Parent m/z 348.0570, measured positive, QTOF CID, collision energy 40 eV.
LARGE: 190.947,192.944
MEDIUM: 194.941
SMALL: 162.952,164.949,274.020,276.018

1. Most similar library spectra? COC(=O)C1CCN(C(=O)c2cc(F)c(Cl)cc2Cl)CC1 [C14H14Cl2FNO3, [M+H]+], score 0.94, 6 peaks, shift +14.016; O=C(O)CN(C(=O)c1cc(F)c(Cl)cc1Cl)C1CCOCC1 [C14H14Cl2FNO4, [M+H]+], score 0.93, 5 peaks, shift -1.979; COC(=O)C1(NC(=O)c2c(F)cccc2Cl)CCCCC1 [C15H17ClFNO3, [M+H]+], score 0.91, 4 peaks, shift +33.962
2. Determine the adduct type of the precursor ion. [M+H]+
3. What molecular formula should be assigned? C15H16Cl2FNO3
4. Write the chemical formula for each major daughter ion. 190.947 C7H2Cl2FO+; 162.952 C6H2Cl2F+
5. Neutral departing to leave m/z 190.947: C8H15NO2
6. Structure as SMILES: CCOC(=O)C1CCCN(C(=O)c2cc(F)c(Cl)cc2Cl)C1
